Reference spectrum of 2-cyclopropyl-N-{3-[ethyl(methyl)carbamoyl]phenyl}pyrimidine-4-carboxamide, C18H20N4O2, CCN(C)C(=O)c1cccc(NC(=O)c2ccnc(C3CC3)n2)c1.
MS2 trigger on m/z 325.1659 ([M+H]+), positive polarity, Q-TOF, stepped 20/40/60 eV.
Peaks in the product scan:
strong (>30%): 325.1670 266.0935 119.0614
medium (5-30%): 307.1562 146.0251 92.0503
weak (<5%): 238.0987 205.0979 171.0565 120.0583 118.0295 90.0344
CCS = 186.8
